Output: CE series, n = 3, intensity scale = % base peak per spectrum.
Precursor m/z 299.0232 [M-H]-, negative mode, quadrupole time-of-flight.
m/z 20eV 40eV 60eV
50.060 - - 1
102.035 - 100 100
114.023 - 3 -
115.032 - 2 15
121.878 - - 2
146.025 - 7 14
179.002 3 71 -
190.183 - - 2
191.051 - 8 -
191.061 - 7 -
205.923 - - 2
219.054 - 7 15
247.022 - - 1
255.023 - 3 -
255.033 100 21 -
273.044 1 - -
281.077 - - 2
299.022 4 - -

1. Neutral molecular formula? C15H9ClN2O3
2. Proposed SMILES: O=C(O)c1ccccc1-c1nnc(-c2ccccc2Cl)o1
